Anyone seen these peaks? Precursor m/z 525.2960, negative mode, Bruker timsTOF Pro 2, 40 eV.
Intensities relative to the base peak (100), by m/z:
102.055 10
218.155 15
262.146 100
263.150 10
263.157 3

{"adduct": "[2M-H]-", "formula": "C15H21NO3", "smiles": "CC(C)(CC(=O)NCCCC(=O)O)c1ccccc1"}
